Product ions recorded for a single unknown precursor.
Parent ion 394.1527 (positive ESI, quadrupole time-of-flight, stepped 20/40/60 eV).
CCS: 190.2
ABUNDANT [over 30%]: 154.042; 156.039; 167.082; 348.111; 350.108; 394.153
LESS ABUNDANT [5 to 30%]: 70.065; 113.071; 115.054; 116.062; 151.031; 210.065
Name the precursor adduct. [M+H]+. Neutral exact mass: 393.1455. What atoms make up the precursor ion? C19H25ClN3O4+. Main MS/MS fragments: 348.111 C17H19ClN3O3+; 167.082 C8H11N2O2+; 154.042 C8H9ClN+; 151.031 C9H8Cl+; 113.071 C5H9N2O+. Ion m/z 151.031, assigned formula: C9H8Cl+. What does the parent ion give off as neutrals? C2H6O (ethanol) to 348.111. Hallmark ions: 70.065 = pyrrolinium (proline/pyrrolidine immonium). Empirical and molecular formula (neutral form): C19H24ClN3O4. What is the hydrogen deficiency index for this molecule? 9. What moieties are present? amide; lactam; carbamate; benzene ring; pyrrolidine; aryl chloride. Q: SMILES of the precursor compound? CCOC(=O)N1CCC(NC(=O)C2CC(=O)N(C)C2c2cccc(Cl)c2)C1.
